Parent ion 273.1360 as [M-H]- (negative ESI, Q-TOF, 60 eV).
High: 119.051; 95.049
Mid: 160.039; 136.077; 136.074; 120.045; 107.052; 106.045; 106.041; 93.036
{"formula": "C14H18N4O2", "smiles": "Cc1cc(NC(=O)NCCc2ccc(O)cc2)nn1C"}
